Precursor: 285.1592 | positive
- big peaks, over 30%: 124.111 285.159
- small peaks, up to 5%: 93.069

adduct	[M+H]+
neutral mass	284.1525
candidate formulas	C17H20N2O2 (-2.0 ppm), C12H20F4N2O (+2.6 ppm), C10H20N8S (-4.4 ppm); 10 CHNOPSFCl formulas within 5 ppm
formula	C17H20N2O2
fragments	124.111 C8H14N+
class	Indolecarboxylic acids and derivatives
name	tropisetron
smiles	C1C(OC(=O)c2c[nH]c3ccccc23)CC2CCC1N2C
instrument	Orbitrap ID-X
collision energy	NCE 20
